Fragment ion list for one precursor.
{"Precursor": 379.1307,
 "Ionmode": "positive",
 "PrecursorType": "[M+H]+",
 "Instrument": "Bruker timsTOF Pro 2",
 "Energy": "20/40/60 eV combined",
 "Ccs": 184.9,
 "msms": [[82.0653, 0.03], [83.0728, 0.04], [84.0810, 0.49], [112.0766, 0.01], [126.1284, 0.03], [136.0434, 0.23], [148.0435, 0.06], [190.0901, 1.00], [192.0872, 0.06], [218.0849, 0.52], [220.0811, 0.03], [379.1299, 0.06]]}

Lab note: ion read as [M+H]+, so M = 379.1307 - 1.0073 = 378.1234 Da.
formula_candidates=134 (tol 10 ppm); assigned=C16H21F3N2O3S; error=+2.4 ppm; rdbe=6
Here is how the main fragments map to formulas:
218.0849 C9H16NO3S+, loss of C7H6F3N
190.0901 C8H16NO2S+, loss of C8H6F3NO
148.0435 C5H10NO2S+, loss of C11H12F3NO
136.0434 C4H10NO2S+, loss of C12H12F3NO
84.0810 C5H10N+, loss of C11H12F3NO3S; tetrahydropyridinium (piperidine type)
Explained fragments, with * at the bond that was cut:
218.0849 *C(=O)C1CCCN(S(=O)(=O)CCC)C1
190.0901 *C1CCCN(S(=O)(=O)CCC)C1
84.0810 *C1CCCN(*)C1
The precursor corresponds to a C16H21F3N2O3S species with structure O=S(=O)(CCC)N1CCCC(C(=O)Nc2cccc(C(F)(F)F)c2)C1.
